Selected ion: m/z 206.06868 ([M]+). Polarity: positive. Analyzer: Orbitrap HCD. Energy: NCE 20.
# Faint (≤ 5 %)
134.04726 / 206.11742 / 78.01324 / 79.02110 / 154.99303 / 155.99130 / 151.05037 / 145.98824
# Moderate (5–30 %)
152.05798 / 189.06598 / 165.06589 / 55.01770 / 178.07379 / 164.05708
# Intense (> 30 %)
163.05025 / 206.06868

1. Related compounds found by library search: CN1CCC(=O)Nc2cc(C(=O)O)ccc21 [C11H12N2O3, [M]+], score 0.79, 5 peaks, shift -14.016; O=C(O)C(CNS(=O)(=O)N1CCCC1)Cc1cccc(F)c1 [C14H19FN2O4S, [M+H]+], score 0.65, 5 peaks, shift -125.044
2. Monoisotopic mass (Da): 206.0691
3. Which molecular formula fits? C10H10N2O3
4. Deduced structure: O=C1CCNc2ccc(C(=O)O)cc2N1
